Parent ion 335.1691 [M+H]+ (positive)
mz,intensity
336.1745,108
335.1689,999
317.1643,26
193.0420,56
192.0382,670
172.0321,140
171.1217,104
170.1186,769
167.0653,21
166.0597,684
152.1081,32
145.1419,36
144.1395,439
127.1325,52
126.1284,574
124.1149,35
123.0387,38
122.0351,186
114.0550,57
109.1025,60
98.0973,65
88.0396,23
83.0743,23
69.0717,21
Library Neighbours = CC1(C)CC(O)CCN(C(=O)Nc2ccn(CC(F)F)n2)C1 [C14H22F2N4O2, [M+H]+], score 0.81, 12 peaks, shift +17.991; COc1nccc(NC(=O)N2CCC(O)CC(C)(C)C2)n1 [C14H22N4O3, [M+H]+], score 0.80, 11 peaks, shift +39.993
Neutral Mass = 334.1617
Candidate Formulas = C14H21F3N4O2 (+0.5 ppm), C13H25F3O6 (+4.5 ppm), C16H30O3S2 (-5.4 ppm); 36 CHNOPSFCl formulas within 10 ppm
Formula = C14H21F3N4O2
Smiles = CCC1(CO)CCCN(C(=O)Nc2ccn(CC(F)(F)F)n2)C1
Instrument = Bruker timsTOF Pro 2
Collision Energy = 20/40/60 eV combined
Ccs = 171.8
